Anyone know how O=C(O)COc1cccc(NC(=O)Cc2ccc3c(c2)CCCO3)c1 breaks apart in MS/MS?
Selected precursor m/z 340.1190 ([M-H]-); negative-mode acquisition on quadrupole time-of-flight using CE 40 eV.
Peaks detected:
108.046 100.0
122.061 3.7
134.024 5.0
145.029 7.5
173.061 7.6
282.115 44.6
